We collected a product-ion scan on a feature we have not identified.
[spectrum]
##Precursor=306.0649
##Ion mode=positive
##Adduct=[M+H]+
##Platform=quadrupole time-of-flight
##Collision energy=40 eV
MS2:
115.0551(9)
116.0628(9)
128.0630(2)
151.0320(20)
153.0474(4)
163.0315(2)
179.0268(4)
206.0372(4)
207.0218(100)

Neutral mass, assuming [M+H]+: 306.0649 - 1.0073 = 305.0576 Da.
Formula: C14H12ClN3O3, +3.0 ppm, RDBE 10 (one of 61 candidates at 10 ppm).
How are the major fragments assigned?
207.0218 C11H8ClO2+, loss of C3H5N3O
206.0372 C11H9ClNO+, loss of C3H4N2O2
151.0320 C9H8Cl+, loss of C5H5N3O3
116.0628 C9H8+, loss of C5H5ClN3O3
115.0551 C9H7+, loss of C5H6ClN3O3
Fragment-to-structure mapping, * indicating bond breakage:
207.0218 *C(=O)c1oc2cc(C)c(Cl)cc2c1C
Compound: Cc1cc2oc(C(=O)Nc3nonc3C)c(C)c2cc1Cl; Formula: C14H12ClN3O3
Isomers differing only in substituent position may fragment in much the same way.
